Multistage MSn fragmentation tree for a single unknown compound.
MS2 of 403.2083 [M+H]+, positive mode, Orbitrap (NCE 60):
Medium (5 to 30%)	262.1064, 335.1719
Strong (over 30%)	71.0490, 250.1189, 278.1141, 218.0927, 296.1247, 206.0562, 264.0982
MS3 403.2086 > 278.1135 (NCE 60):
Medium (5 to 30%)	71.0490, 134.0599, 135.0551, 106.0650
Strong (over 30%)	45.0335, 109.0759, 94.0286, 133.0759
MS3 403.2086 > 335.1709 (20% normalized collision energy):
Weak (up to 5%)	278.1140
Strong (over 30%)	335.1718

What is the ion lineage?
C19H27N6O4+ -(C6H11N3)-> C13H16N3O4+
C19H27N6O4+ -(C3H4N2)-> C16H23N4O4+
1. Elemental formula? C19H26N6O4
2. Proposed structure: COCCCn1c(C(=O)NCCCn2ccnc2)cc2c(=O)n(C)c(=O)n(C)c21
